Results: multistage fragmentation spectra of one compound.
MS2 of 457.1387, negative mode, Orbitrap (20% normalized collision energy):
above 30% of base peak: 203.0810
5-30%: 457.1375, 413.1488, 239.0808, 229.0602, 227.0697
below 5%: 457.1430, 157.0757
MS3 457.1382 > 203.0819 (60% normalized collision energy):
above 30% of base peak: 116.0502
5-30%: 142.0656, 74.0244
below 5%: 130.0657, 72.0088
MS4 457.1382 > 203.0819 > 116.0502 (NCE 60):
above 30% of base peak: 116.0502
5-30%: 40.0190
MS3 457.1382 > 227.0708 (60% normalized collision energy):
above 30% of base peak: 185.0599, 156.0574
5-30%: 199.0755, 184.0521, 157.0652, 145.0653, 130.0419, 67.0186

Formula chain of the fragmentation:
C26H21N2O6- -(C15H10O4)-> C11H11N2O2- -(C3H5NO2)-> C8H6N-
C26H21N2O6- -(C12H10N2O3)-> C14H11O3-
1. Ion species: [M-H]-
2. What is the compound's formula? C26H22N2O6
3. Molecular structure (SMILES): Cc1coc2cc3oc(=O)c(CC(=O)NC(Cc4c[nH]c5ccccc45)C(=O)O)c(C)c3cc12
4. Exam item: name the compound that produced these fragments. EiM07-29544
